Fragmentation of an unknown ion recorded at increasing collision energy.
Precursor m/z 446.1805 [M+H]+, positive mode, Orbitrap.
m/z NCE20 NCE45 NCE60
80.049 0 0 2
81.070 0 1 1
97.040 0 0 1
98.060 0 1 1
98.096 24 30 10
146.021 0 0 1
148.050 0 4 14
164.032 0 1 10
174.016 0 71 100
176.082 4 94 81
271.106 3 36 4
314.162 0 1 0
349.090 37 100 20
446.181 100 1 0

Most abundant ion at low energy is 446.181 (C22H23F3N5O2+); at high energy it is 174.016 (C7H3F3NO+).
Which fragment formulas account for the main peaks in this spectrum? 271.106 C13H14F3N2O+, 176.082 C9H10N3O+, 174.016 C7H3F3NO+, 148.050 C7H6N3O+, 98.096 C6H12N+. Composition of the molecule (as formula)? C22H22F3N5O2. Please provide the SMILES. O=C(c1ccc(C(F)(F)F)nc1)N1CCC(COc2ccc3nc(C4CC4)cn3n2)CC1.
